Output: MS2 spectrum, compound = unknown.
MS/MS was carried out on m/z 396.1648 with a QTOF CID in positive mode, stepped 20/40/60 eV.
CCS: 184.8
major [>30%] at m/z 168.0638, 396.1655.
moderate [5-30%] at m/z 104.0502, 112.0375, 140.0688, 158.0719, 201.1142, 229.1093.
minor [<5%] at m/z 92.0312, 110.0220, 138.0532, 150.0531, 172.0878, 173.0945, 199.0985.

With [M+H]+ as the ion type, we get M = 396.1648 - 1.0073 = 395.1575.
Candidates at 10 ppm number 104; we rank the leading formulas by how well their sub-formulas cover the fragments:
C15H21F4N5O3 -1.3 ppm, 100%
C18H20F3N5O2 +1.6 ppm, 100%
C14H22N9O3P -2.0 ppm, 100%
C15H22ClN9O2 -2.5 ppm, 100%
Coverage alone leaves C18H20F3N5O2 and C15H21F4N5O3 tied. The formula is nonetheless C18H20F3N5O2 (+1.6 ppm, RDBE 10).
Proposed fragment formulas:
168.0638 C6H9F3NO+, loss of C12H12N4O
140.0688 C5H9F3N+, loss of C13H12N4O2
138.0532 C5H7F3N+, loss of C13H14N4O2
112.0375 C3H5F3N+, loss of C15H16N4O2
104.0502 C4H7FNO+, loss of C14H14F2N4O
Structural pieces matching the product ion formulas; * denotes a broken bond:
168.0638 *C1COCCN1CC(F)(F)F
112.0375 *CN(*)CC(F)(F)F
Identified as O=C(C1COCCN1CC(F)(F)F)N1CCn2c(nnc2-c2ccccc2)C1 (molecular formula C18H20F3N5O2).
